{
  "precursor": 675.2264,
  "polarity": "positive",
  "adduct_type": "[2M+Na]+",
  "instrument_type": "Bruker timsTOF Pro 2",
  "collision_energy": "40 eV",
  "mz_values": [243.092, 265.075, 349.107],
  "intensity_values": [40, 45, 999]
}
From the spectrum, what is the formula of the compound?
C17H15FN4O2
Predicted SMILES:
Cc1cccc(C(=O)NC(c2noc(C)n2)c2ccccc2F)n1
